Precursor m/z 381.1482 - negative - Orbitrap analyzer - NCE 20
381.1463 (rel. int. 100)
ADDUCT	[M-H]-
NEUTRAL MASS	382.1554
FORMULA	C19H19FN6O2
